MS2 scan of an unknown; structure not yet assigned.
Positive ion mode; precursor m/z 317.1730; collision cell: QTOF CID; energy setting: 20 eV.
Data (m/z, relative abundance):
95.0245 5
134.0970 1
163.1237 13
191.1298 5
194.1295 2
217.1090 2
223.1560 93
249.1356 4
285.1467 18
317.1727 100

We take [M+H]+, so the intact neutral weighs 317.1730 - 1.0073 = 316.1657 Da.
Exam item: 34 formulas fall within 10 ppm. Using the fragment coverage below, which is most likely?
C12H21FN6O3 -0.6 ppm, 83%
C15H20N6O2 +3.0 ppm, 100%
C15H28N2OS2 +4.5 ppm, 95%
C10H21ClN10 +5.7 ppm, 88%
The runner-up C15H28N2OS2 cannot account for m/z 194.1295, which C15H20N6O2 explains as C10H16N3O+.
Best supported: C15H20N6O2, mass error +3.0 ppm, RDBE 9.
Sub-formulas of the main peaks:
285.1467 C14H17N6O+, loss of methanol (CH4O)
249.1356 C12H17N4O2+, loss of C3H4N2
223.1560 C11H19N4O+, loss of C4H2N2O
191.1298 C10H15N4+, loss of C5H6N2O2
95.0245 C4H3N2O+, loss of C11H18N4O
Substructure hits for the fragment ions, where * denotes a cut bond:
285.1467 *Cc1n[nH]c(C2CN(C(=O)c3cn[nH]c3)CC2C2CC2)n1
249.1356 *C(=O)N1CC(c2nc(COC)n[nH]2)C(C2CC2)C1
223.1560 *N1CC(c2nc(COC)n[nH]2)C(C2CC2)C1
191.1298 *Cc1n[nH]c(C2CN(*)CC2C2CC2)n1
These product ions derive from COCc1n[nH]c(C2CN(C(=O)c3cn[nH]c3)CC2C2CC2)n1, molecular formula C15H20N6O2.
A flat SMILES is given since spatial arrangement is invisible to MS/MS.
